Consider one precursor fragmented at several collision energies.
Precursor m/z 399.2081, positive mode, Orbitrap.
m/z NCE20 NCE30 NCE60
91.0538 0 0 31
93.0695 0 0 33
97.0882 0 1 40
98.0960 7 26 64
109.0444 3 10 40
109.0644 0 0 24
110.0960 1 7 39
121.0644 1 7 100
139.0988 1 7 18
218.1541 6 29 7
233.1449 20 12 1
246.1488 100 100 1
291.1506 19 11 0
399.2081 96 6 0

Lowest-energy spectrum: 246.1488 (C15H20NO2+) on top. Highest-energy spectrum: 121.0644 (C8H9O+) on top.
Which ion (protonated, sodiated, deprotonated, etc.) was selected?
[M+H]+
Identify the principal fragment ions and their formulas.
291.1506 C16H20FN2O2+, 246.1488 C15H20NO2+, 233.1449 C14H18FN2+, 218.1541 C14H20NO+, 139.0988 C8H13NO+, 121.0644 C8H9O+, 110.0960 C7H12N+, 109.0644 C7H9O+
Which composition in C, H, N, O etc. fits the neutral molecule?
C23H27FN2O3
Assigned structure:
Cc1cccc(OCC(=O)N2CCCC(C)(C(=O)NCc3cccc(F)c3)C2)c1
Identified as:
N-[(3-FLUOROPHENYL)METHYL]-3-METHYL-1-[2-(3-METHYLPHENOXY)ACETYL]PIPERIDINE-3-CARBOXAMIDE
